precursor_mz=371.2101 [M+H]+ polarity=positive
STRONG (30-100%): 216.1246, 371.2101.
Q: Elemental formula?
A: C18H23FN8
Q: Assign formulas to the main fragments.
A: 216.1246 C11H14N5+
Q: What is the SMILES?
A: n1cnc(N2CCC(CN(C)c3ncnc(CC)c3F)CC2)c2[nH]cnc12
Q: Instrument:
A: Orbitrap ID-X
Q: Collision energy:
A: NCE 20%
